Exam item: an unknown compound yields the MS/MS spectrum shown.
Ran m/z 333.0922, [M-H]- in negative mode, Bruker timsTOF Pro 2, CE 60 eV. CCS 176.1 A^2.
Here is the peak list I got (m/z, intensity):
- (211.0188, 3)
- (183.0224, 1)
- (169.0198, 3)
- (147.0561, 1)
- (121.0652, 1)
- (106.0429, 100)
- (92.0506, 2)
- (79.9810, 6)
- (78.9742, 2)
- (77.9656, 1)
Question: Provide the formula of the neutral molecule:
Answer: C16H18N2O4S
Question: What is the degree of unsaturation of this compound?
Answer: 9
Question: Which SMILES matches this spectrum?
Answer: COc1cccc(CC(=O)NCc2cccc(S(N)(=O)=O)c2)c1
